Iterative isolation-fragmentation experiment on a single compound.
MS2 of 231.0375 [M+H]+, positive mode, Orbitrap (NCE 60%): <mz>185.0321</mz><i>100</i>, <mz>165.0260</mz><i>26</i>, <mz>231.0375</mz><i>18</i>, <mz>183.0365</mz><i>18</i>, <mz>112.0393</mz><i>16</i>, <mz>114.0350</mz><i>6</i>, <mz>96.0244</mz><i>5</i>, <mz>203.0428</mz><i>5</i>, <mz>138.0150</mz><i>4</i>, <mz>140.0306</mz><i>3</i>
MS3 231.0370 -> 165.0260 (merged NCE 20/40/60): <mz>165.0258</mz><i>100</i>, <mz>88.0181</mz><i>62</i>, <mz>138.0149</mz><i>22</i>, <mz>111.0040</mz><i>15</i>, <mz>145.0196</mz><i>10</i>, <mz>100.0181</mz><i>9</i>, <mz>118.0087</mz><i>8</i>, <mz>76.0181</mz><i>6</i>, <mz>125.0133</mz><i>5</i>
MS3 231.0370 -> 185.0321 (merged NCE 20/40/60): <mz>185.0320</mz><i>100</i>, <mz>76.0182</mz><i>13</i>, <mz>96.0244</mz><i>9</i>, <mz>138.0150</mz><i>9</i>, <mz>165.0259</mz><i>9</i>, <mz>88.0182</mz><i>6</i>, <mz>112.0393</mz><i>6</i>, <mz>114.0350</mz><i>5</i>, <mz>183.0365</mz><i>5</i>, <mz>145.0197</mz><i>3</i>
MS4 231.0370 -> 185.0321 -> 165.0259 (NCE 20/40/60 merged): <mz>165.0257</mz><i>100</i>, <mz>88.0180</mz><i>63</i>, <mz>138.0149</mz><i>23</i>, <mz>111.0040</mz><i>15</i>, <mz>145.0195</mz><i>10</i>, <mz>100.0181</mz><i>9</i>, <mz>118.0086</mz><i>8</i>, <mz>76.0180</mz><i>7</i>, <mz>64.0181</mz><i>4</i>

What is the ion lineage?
C9H6F3N2O2+ -(CH3FO2)-> C8H3F2N2+
C9H6F3N2O2+ -(CH2O2)-> C8H4F3N2+ -(FH)-> C8H3F2N2+
{"formula": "C9H5F3N2O2", "smiles": "O=C(O)c1cccn2cc(C(F)(F)F)nc12"}
